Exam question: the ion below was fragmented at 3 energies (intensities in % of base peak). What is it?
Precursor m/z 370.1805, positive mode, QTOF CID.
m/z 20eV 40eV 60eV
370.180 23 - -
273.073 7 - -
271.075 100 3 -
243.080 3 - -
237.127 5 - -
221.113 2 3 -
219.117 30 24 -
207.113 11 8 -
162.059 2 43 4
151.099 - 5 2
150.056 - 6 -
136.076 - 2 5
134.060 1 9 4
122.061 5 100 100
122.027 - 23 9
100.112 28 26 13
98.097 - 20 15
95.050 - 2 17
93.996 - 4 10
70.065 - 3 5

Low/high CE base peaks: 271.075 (C11H15N2O4S+) / 122.061 (C7H8NO+).
ADDUCT: [M+H]+
FRAGMENTS: 271.075 C11H15N2O4S+; 207.113 C11H15N2O2+; 162.059 C6H12NO2S+; 122.061 C7H8NO+; 122.027 C3H8NO2S+; 100.112 C6H14N+; 98.097 C6H12N+; 95.050 C6H7O+
FORMULA: C17H27N3O4S
SMILES: CCN(CC(=O)Nc1ccc(OC)cc1)S(=O)(=O)N1CCCCCC1
